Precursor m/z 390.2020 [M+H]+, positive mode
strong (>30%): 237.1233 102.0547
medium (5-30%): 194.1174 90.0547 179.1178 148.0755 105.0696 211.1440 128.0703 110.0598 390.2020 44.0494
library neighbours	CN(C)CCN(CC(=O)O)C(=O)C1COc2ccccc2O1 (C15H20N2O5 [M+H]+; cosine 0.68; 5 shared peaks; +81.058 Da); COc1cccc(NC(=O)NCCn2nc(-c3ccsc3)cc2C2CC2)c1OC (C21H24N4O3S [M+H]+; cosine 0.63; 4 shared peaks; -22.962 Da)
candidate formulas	C23H32ClNS (+0.8 ppm), C20H27N3O5 (-0.9 ppm), C15H30F3N3O3S (-3.3 ppm), C20H30ClF2NO2 (+3.6 ppm); 35 CHNOPSFCl formulas within 5 ppm
formula	C20H27N3O5
fragments	237.1233 C12H17N2O3+; 194.1174 C11H16NO2+; 179.1178 C10H15N2O+; 102.0547 C4H8NO2+; 90.0547 C3H8NO2+
groups	lactam, methoxy, urea, benzene ring, piperidine, morpholine, pyrrolidine
smiles	COc1cccc(NC(=O)N2C3CCC2CC2(C3)CN(C)C(=O)CO2)c1OC
instrument	Orbitrap ID-X
collision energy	30% (normalized)
